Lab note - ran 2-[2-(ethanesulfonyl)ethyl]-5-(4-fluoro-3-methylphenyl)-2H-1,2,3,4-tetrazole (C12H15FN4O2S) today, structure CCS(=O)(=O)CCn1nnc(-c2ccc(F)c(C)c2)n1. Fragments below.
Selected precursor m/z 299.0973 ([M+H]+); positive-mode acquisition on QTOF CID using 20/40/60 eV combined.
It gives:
78.014	4
93.000	7	C2H5O2S+
109.045	10	C7H6F+
121.032	53	C4H9O2S+
122.053	7
134.041	3
136.044	10
136.056	24
149.051	6
151.067	6
177.083	5
178.089	4
179.074	9	C8H8FN4+
205.089	25	C10H10FN4+
271.093	55
299.098	100	C12H16FN4O2S+
